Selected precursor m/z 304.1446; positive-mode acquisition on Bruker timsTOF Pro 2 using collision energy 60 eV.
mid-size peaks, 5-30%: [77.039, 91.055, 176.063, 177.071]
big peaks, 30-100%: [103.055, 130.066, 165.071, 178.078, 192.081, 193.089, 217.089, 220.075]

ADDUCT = [M+H-CH3OH]+
CANDIDATE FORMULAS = C20H21N3O2 (+0.5 ppm), C12H22F5N3O2 (+1.0 ppm), C12H26ClN7S (-7.0 ppm), C11H24F3N3O5 (-9.7 ppm); 37 CHNOPSFCl formulas within 10 ppm
FORMULA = C20H21N3O2
FRAGMENTS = 220.075 C15H10NO+, 193.089 C14H11N+, 130.066 C9H8N+
GROUPS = amide; methoxy; benzene ring; pyrazole
SMILES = c1cnn(Cc2cccc(NC(=O)C(C)(OC)c3ccccc3)c2)c1
